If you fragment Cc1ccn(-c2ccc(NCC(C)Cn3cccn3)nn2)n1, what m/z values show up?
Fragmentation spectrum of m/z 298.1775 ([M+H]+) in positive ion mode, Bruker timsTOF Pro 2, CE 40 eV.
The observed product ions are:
188.094:100 230.141:70 123.092:55 81.045:16 106.040:14 79.029:11 161.083:5 176.093:5 69.045:5
